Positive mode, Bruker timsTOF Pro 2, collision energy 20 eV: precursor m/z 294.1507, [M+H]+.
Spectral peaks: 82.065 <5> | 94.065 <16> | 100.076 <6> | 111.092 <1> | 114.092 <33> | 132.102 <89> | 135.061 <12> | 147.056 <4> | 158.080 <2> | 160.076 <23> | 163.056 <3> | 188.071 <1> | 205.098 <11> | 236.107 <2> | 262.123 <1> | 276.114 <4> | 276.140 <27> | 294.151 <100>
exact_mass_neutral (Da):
293.1427
Precursor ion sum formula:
C16H21FNO3+
Major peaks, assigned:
276.140 C16H19FNO2+, 160.076 C10H10NO+, 135.061 C9H8F+, 132.102 C6H14NO2+, 114.092 C6H12NO+, 100.076 C5H10NO+, 94.065 C6H8N+, 82.065 C5H8N+
m/z 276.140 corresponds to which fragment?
C16H19FNO2+
Which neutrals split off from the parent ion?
H2O (water) to 276.140
What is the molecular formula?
C16H20FNO3
Degree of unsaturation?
7
Groups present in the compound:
amide, alcohol, methoxy, benzene ring, pyrrolidine, aryl fluoride
Q: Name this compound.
4-(2-fluorophenyl)-1-[(2S,4S)-2-(hydroxymethyl)-4-methoxypyrrolidin-1-yl]but-3-en-1-one
Identify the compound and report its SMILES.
COC1CC(CO)N(C(=O)CC=Cc2ccccc2F)C1
